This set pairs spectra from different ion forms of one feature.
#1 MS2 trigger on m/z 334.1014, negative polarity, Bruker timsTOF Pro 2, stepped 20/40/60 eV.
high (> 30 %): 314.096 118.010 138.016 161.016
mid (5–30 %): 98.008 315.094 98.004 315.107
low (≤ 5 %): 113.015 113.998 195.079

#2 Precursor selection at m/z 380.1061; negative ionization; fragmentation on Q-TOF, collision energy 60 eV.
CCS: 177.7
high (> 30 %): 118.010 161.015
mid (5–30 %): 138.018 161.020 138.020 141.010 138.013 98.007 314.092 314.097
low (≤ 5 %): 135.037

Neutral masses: 335.1087 from 334.1014 as [M-H]-; 335.1079 from 380.1061 as [M+HCOO]-.
What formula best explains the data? C16H15F2N3O3. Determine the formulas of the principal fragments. from the [M+HCOO]- precursor, 314.092 C16H13FN3O3-; 161.015 C8H2FN2O-; 141.010 C8HN2O-; 138.018 C7H2F2N-; 118.010 C7HFN-. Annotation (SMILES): N#Cc1cc(F)c(C(=O)N2CC3COCCC3(C(N)=O)C2)c(F)c1.
